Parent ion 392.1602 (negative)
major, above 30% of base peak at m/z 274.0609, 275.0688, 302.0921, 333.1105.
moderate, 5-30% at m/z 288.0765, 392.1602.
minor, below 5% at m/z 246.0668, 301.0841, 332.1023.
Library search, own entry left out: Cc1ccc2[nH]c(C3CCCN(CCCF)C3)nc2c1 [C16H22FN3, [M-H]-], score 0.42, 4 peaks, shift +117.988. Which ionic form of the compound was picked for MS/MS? [M-H]-. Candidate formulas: C17H23F4N3O3 (-0.2 ppm), C13H22F3N9S (+1.0 ppm), C22H23N3O4 (-3.5 ppm), C12H26F3N5O4S (+4.4 ppm), C10H29ClN7O5P (+4.7 ppm); 52 CHNOPSFCl formulas within 5 ppm. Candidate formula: C22H23N3O4. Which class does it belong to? Benzodiazines. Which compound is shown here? Erlotinib. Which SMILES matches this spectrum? C#Cc1cccc(Nc2ncnc3cc(OCCOC)c(OCCOC)cc23)c1. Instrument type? Orbitrap ID-X. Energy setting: NCE 30%.
